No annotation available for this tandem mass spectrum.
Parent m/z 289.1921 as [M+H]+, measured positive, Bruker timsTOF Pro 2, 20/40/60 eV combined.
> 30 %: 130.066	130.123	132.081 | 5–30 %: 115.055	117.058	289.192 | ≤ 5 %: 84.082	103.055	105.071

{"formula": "C17H24N2O2", "smiles": "CCOCC1CCN(C(=O)C2Cc3ccccc3CN2)C1"}
